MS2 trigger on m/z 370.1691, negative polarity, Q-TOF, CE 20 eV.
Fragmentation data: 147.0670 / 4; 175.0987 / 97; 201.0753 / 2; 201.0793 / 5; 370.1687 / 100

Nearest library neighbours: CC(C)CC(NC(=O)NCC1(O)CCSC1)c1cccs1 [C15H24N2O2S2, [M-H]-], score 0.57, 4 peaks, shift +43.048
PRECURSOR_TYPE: [M-H]-
Formula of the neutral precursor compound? C19H22FN5O2
Key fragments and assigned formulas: 175.0987 C9H11N4-, 147.0670 C7H7N4-
Functional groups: amide, methoxy, benzene ring, pyrimidine, aryl fluoride
Structure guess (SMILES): C(Cc1c(C)nc2ncnn2c1C)C(=O)NC(C)c1ccc(OC)c(F)c1
